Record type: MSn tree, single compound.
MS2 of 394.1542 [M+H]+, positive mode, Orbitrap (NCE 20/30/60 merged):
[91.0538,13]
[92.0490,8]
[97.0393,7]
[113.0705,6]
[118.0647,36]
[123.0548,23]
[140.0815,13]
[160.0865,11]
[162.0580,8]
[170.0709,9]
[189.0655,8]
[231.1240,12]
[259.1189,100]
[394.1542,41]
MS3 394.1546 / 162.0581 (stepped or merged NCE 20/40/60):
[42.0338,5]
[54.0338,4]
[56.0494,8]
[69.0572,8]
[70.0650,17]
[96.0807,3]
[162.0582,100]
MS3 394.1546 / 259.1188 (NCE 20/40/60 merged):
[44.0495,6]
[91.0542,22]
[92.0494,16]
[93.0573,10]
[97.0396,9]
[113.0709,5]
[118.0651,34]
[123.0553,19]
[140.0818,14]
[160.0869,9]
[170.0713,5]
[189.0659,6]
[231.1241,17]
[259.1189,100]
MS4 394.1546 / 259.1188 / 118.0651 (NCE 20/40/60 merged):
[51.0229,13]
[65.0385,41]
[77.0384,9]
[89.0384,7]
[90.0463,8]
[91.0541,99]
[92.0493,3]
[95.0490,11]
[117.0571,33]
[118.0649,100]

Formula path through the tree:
C17H24N5O4S+, minus C11H12N4O2 gives C6H12NO2S+
C17H24N5O4S+, minus C4H9NO2S gives C13H15N4O2+, minus C5H7N3O2 gives C8H8N+
What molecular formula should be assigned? C17H23N5O4S
Structure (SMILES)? CC1N=C(C(=O)NCCN2CCS(=O)(=O)CC2)NN(c2ccccc2)C1=O
